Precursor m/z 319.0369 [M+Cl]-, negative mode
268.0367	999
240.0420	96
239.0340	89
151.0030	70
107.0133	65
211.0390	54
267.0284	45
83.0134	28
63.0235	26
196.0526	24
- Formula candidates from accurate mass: C9H15ClF2N4S (+0.3 ppm), C11H13ClN4O3 (-0.4 ppm), C8H16N2O7S (-1.1 ppm), C17H13FOS (+1.4 ppm), C16H12O5 (-3.4 ppm); 23 CHNOPSFCl formulas within 5 ppm
- Determine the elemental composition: C16H12O5
- Key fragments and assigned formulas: 268.0367 C15H8O5-, 240.0420 C14H8O4-, 239.0340 C14H7O4-
- Likely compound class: Phenylpropanoids and polyketides > Flavonoids > O-methylated flavonoids
- NPClassifier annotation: Shikimates and Phenylpropanoids; Flavonoids; Flavones
- Canonical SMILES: COc1ccc(-c2cc(=O)c3c(O)cc(O)cc3o2)cc1
- Known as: acacetin
- Instrument: Orbitrap ID-X
- Energy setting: 60% (normalized)
